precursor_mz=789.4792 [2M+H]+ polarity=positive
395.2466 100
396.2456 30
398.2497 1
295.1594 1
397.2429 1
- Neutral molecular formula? C23H30N4O2
- Which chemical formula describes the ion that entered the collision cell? C46H61N8O4+
- Instrument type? Bruker timsTOF Pro 2
- Energy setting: 40 eV
